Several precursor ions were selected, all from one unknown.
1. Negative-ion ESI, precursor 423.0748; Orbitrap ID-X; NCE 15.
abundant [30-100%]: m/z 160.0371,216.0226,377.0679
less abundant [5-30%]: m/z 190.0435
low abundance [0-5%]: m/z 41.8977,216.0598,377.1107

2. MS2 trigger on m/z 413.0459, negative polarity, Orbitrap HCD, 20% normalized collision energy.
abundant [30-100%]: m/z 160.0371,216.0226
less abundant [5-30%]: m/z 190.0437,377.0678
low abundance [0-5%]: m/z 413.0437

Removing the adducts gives 378.0766 from 423.0748 as [M+HCOO]-; 378.0765 from 413.0459 as [M+Cl]-.
{"formula": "C17H13F3N4OS", "fragments": "from the [M+Cl]- precursor, 377.0678 C17H12F3N4OS-", "smiles": "c1(-c2nccnc2CNC(=O)Nc2ccc(C(F)(F)F)cc2)ccsc1"}
